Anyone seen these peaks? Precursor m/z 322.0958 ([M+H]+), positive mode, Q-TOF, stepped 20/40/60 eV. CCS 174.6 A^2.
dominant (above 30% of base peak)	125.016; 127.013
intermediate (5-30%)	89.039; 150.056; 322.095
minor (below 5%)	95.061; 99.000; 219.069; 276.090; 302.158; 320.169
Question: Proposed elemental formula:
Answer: C15H16ClN3O3
Question: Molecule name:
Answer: 2-{N-[(4-chlorophenyl)methyl]-2-(4-methyl-1H-pyrazol-1-yl)acetamido}acetic acid
Question: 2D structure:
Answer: Cc1cnn(CC(=O)N(CC(=O)O)Cc2ccc(Cl)cc2)c1
